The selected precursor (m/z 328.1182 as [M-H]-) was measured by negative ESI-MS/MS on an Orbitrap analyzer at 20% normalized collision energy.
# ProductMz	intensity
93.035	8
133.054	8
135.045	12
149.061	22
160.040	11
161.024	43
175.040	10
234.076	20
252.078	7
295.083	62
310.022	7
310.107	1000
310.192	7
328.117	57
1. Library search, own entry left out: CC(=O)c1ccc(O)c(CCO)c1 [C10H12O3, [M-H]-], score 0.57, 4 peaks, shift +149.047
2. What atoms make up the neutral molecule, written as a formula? C18H19NO5
3. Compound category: Phenylpropanoids and polyketides > Cinnamic acids and derivatives > Hydroxycinnamic acids and derivatives
4. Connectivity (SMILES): COc1cc(C=CC(=O)NCC(O)c2ccc(O)cc2)ccc1O
5. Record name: N-trans-Feruloyloctopamine
